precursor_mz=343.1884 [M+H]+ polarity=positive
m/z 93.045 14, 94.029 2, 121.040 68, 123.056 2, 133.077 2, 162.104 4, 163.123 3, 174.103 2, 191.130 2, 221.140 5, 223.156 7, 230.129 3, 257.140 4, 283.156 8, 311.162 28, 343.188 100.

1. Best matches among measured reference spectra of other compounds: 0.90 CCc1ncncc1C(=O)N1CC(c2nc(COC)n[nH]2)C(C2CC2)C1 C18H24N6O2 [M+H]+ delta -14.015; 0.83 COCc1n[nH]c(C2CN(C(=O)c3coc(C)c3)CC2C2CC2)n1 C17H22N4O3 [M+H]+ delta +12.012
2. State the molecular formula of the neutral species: C17H22N6O2
3. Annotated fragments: 311.162 C16H19N6O+, 121.040 C6H5N2O+, 93.045 C5H5N2+
4. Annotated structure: COCc1n[nH]c(C2CN(C(=O)c3cncnc3C)CC2C2CC2)n1
5. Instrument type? Bruker timsTOF Pro 2
6. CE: stepped 20/40/60 eV
7. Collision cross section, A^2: 183.0
